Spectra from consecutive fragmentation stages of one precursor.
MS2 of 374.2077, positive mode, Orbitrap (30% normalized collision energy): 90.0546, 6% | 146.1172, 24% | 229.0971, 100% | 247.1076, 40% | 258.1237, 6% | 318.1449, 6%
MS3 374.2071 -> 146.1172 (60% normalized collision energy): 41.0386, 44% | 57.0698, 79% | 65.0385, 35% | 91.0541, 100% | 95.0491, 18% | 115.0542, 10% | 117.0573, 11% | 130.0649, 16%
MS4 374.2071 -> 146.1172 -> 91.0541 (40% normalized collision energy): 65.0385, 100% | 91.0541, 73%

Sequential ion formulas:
C20H28N3O4+ -(C13H12N2O2)-> C7H16NO2+ -(H9NO2)-> C7H7+
Anyone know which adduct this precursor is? [M+H]+
Deduce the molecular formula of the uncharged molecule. C20H27N3O4
Which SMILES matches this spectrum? c1(-n2cc(O)c(C(=O)N(CC(=O)OC)C(C)CC)n2)ccc(C(C)C)cc1
